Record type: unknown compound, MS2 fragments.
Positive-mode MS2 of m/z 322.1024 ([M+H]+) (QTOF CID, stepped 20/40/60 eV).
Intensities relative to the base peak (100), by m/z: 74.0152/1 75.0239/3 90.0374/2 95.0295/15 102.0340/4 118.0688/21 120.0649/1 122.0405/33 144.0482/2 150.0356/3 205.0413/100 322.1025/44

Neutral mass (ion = [M+H]+): 322.1024 - 1.0073 = 321.0951 Da.
Formula: C15H16FN3O2S, +1.2 ppm, RDBE 9 (one of 59 candidates at 10 ppm).
Product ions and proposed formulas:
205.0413 C10H6FN2O2+, loss of C5H11NS
118.0688 C5H12NS+, loss of C10H5FN2O2
95.0295 C6H4F+, loss of C9H13N3O2S
Structural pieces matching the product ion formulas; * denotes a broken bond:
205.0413 *C(=O)c1nn(-c2ccccc2F)cc1O
118.0688 *N1CCCSCC1
95.0295 *c1ccccc1F
Conclusion: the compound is O=C(c1nn(-c2ccccc2F)cc1O)N1CCCSCC1, formula C15H16FN3O2S.
